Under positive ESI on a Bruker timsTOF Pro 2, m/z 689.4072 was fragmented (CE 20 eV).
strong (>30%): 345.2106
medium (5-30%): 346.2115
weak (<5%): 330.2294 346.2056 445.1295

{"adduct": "[2M+H]+", "formula": "C19H25FN4O"}
